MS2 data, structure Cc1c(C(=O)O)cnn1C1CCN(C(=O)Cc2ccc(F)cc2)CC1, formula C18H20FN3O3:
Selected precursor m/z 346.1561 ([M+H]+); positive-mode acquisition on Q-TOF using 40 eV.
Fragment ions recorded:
                     MZ  Relative intensity (%)              annotation
=======================================================================
               220.1137                      15              C13H15FNO+
               210.1246                       7
               166.0670                       3                C9H9FNO+
               127.0512                       4
               109.0458                     100                  C7H6F+
                84.0821                      82                 C5H10N+
                83.0305                       4
